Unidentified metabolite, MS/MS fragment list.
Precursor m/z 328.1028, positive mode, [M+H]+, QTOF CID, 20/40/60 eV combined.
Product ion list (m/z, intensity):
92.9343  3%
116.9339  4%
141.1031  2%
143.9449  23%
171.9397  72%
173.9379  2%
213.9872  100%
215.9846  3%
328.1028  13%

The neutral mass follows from [M+H]+ as 328.1028 - 1.0073 = 327.0955 Da.
Allowing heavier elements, C14H22BrN3O fits at +2.7 ppm (RDBE 5).
How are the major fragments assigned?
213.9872 C8H9BrNO+, loss of C6H14N2
171.9397 C5H3BrNO+, loss of C9H20N2
143.9449 C4H3BrN+, loss of C10H20N2O
Product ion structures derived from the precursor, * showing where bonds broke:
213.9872 *C(=O)c1cc(Br)cn1C(C)C
171.9397 *C(=O)c1cc(Br)cn1*
143.9449 *c1cc(Br)cn1*
Our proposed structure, CC1CN(C(=O)c2cc(Br)cn2C(C)C)CC(C)N1, matches the formula C14H22BrN3O.
